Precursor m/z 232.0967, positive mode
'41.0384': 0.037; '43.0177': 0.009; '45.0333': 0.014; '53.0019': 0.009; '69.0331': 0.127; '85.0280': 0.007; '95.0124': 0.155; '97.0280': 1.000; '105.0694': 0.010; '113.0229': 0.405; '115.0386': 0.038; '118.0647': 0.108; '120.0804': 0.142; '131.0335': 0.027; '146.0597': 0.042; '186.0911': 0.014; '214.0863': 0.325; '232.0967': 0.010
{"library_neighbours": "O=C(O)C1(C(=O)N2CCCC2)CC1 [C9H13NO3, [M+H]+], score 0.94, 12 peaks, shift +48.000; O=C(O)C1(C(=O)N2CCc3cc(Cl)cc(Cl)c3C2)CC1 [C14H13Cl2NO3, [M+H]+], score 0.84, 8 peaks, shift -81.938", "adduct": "[M+H]+", "formula": "C13H13NO3", "fragments": "214.0863 C13H12NO2+, 146.0597 C9H8NO+, 120.0804 C8H10N+, 118.0647 C8H8N+, 113.0229 C5H5O3+, 97.0280 C5H5O2+, 95.0124 C5H3O2+, 69.0331 C4H5O+", "name": "1-(isoindoline-2-carbonyl)cyclopropanecarboxylic acid", "smiles": "C1c2ccccc2CN1C(=O)C1(C(=O)O)CC1", "instrument": "Orbitrap ID-X", "collision_energy": "NCE 30%"}
